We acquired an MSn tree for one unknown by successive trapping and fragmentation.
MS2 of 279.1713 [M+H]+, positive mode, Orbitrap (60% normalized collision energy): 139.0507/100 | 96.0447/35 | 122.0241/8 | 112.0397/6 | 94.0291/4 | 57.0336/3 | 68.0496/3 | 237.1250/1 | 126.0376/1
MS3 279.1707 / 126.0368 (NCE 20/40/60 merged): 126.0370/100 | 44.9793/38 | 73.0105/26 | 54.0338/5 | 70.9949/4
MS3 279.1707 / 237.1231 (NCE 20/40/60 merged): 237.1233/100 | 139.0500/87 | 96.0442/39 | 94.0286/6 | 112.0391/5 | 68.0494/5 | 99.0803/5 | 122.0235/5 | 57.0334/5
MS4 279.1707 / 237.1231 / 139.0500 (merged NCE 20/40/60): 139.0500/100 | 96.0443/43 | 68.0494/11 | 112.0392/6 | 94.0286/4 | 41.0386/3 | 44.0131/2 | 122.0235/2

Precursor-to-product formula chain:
C15H23N2O3+, minus C3H6 gives C12H17N2O3+, minus C6H10O gives C6H7N2O2+
formula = C15H22N2O3
smiles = CC(C)Oc1cncc(C(=O)NC2(C)CCCOC2)c1
